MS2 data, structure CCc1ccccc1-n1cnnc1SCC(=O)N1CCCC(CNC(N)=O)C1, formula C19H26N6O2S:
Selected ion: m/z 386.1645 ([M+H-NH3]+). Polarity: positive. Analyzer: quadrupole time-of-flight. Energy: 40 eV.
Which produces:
**Dominant [over 30%]** 246.0652 246.0709 [C12H12N3OS+]
**Intermediate [5 to 30%]** 165.0498 [C8H9N2S+] 172.0852 184.0890 [C8H14N3S+] 218.0676 246.0758 248.0688
CCS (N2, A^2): 186.0
